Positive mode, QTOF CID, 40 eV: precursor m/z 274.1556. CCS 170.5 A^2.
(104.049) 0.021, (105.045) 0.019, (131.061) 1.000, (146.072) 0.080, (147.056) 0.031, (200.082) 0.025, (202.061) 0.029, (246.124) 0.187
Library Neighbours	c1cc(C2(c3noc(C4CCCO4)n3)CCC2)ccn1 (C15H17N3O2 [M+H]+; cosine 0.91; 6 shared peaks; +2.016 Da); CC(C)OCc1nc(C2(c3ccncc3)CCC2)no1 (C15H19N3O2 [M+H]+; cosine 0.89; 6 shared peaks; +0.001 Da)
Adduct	[M+H]+
Candidate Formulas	C10H22F3N3S (-1.2 ppm), C15H19N3O2 (+2.2 ppm), C12H23ClF3N (+4.4 ppm), C14H24ClNO2 (-4.5 ppm); 12 CHNOPSFCl formulas within 10 ppm
Formula	C15H19N3O2
Fragments	246.124 C13H16N3O2+; 147.056 C8H7N2O+; 146.072 C8H8N3+; 131.061 C8H7N2+
Neutral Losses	C2H4 (ethylene) to 246.124
Smiles	CCC(OC)c1nc(C2(c3ccncc3)CCC2)no1
